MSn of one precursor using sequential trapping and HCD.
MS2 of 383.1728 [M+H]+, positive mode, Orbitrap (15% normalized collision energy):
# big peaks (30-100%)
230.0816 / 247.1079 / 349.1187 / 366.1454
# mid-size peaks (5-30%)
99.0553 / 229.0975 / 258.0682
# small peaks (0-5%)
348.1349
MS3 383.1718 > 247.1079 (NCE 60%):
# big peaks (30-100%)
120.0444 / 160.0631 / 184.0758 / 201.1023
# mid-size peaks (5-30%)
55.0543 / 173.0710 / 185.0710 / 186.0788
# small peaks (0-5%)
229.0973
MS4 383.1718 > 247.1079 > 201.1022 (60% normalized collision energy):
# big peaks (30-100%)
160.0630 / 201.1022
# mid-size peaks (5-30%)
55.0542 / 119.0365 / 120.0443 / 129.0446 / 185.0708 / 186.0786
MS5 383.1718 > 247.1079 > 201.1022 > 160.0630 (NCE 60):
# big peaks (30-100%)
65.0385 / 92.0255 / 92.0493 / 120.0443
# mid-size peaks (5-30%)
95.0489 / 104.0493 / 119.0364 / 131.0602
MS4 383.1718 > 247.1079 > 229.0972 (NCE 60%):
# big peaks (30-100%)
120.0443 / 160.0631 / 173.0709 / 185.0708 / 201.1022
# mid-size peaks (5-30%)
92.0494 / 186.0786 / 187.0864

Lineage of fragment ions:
C20H23N4O4+ -(C7H8N2O)-> C13H15N2O3+ -(CH2O2)-> C12H13N2O+ -(C3H5)-> C9H8N2O+
C20H23N4O4+ -(C7H8N2O)-> C13H15N2O3+ -(H2O)-> C13H13N2O2+
Formula: C20H22N4O4
What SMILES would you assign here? NC(=O)c1ccccc1NC(=O)CCCCC(=O)Nc1ccccc1C(N)=O
